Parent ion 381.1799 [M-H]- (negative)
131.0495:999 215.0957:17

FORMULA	C18H22N8O2
SMILES	CC(C)NC(=O)Nc1ccc(-c2noc(C3Cn4cnnc4CN3C)n2)cc1
INSTRUMENT	Bruker timsTOF Pro 2
COLLISION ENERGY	60 eV
CCS	212.8
